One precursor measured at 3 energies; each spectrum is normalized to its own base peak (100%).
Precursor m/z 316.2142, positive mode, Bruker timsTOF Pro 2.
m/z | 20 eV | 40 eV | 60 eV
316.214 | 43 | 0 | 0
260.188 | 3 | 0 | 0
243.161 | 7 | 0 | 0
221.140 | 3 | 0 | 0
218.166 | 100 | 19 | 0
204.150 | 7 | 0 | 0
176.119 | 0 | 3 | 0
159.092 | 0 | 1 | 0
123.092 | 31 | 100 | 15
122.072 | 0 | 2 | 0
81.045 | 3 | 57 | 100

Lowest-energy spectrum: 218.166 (C13H20N3+) on top. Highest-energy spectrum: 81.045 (C4H5N2+) on top.
Anyone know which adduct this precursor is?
[M+H]+
Fragmentation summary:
218.166 C13H20N3+, 123.092 C7H11N2+, 81.045 C4H5N2+
Deduce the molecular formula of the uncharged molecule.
C17H25N5O
Translate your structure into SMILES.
CCc1nnc(C23CCC2CCN3Cc2ccn(C(C)C)n2)o1
